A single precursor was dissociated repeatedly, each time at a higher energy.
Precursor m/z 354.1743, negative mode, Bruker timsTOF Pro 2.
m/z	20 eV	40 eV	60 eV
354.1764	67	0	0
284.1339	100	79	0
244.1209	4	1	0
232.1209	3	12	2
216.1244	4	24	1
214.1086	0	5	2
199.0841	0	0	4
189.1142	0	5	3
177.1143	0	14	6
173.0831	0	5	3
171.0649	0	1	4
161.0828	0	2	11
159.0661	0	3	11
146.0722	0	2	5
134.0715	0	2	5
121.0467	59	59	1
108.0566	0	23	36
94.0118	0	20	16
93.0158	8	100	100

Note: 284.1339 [C12H16F2N5O-] is the top peak at low CE, replaced by 93.0158 [C3H3F2O-] once the energy is high.
{"adduct": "[M-H]-", "formula": "C16H23F2N5O2", "smiles": "Cc1nnc(C2CN(C)CC23CN(C(=O)C(F)(F)C2(O)CCC2)C3)[nH]1"}
